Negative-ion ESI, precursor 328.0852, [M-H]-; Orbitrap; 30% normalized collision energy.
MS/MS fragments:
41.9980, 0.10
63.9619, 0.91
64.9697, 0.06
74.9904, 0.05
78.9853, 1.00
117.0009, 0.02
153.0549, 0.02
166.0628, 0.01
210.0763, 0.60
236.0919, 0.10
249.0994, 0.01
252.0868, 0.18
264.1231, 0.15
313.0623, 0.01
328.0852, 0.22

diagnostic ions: 41.9980 = cyanate
formula: C14H19NO6S
smiles: COc1cc(C(=O)NC2CCS(=O)(=O)C2)cc(OC)c1OC
